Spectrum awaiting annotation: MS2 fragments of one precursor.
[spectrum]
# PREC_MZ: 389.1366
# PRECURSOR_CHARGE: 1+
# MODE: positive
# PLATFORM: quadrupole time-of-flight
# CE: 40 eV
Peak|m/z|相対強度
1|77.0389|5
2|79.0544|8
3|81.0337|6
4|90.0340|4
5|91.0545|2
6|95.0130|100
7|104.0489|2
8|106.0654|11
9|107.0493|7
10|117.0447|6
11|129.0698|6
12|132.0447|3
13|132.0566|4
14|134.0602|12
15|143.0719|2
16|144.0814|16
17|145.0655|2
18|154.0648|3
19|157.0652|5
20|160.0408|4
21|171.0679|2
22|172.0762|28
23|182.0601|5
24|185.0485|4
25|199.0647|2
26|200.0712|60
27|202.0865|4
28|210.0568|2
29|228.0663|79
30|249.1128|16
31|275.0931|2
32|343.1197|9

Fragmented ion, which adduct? [M+H]+
Molecular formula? C20H16N6O3
Suggested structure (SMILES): c1nnnn1-c1cccc(NC(=O)c2ccc(C)c(NC(=O)c3ccco3)c2)c1
